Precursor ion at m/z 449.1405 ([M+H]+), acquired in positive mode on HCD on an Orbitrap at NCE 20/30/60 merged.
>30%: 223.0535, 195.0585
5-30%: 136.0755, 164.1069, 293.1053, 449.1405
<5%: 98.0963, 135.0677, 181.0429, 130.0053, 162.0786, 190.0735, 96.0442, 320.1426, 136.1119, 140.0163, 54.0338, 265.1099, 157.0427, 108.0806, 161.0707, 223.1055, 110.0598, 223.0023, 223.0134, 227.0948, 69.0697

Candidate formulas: C21H25ClN4O3S (-0.8 ppm), C20H22F5N2O2P (-1.5 ppm), C18H25FN2O8S (+3.7 ppm); 148 CHNOPSFCl formulas within 5 ppm
Which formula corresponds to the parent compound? C21H25ClN4O3S
Fragment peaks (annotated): 223.0535 C10H11N2O2S+; 195.0585 C9H11N2OS+; 136.0755 C8H10NO+
Index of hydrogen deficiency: 11
Tentative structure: Cc1nc2n(c(=O)c1C)C(CC(=O)N1CCC(COc3ccncc3Cl)CC1)CS2
